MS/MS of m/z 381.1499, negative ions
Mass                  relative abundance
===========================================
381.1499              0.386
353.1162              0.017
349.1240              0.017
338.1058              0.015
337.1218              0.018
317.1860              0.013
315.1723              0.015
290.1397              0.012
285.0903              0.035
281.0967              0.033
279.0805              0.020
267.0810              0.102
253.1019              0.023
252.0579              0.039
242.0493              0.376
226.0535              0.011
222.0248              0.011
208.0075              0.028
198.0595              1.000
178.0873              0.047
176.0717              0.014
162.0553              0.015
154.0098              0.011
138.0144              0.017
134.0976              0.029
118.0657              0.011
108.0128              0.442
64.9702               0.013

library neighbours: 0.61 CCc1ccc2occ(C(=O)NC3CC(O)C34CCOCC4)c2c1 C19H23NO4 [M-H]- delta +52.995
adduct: [M-H]-
formula: C18H26N2O5S
fragments: 285.0903 C12H17N2O4S-; 281.0967 C13H17N2O3S-; 267.0810 C12H15N2O3S-; 252.0579 C11H12N2O3S-; 242.0493 C10H12NO4S-; 198.0595 C9H12NO2S-; 178.0873 C10H12NO2-; 108.0128 C2H6NO2S-
groups: amide; sulfonamide; benzene ring; morpholine
smiles: C1COC2(CCCOC2)CN1C(=O)c1cc(S(=O)(=O)NCC)ccc1C
instrument: Bruker timsTOF Pro 2
collision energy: 40 eV
ccs: 189.0
